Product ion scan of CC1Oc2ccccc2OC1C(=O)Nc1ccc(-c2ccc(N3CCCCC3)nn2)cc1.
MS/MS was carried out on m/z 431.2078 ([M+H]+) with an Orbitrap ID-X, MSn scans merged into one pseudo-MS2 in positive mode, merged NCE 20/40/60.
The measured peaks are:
BEGIN PEAKS
mass:431.207; y:100; assignment:C25H27N4O3+
mass:323.186; y:91; assignment:C19H23N4O+
mass:255.160; y:30; assignment:C15H19N4+
mass:256.144; y:29
mass:172.087; y:29; assignment:C10H10N3+
mass:145.076; y:15; assignment:C9H9N2+
mass:94.065; y:13; assignment:C6H8N+
mass:79.029; y:9; assignment:C4H3N2+
mass:51.023; y:8; assignment:C4H3+
mass:69.033; y:8; assignment:C4H5O+
mass:240.113; y:7; assignment:C14H14N3O+
mass:77.038; y:7; assignment:C6H5+
mass:173.071; y:7
mass:254.153; y:6
mass:91.054; y:6; assignment:C7H7+
mass:118.065; y:5
mass:95.049; y:5; assignment:C6H7O+
mass:52.018; y:5; assignment:C3H2N+
mass:84.081; y:4; assignment:C5H10N+
mass:155.060; y:4; assignment:C10H7N2+
END PEAKS
